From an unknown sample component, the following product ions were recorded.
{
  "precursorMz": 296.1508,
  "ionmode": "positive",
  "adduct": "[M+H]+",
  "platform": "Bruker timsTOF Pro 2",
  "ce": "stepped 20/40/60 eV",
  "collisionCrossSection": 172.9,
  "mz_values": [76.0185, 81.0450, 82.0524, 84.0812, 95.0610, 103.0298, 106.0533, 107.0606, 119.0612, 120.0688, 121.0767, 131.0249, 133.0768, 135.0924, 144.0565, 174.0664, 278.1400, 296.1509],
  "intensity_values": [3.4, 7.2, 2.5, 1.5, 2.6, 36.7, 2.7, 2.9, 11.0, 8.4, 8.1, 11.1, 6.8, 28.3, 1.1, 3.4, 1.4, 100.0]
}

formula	C16H17N5O
smiles	CN(CC1CCc2nccn2C1)C(=O)c1ccc(C#N)cn1
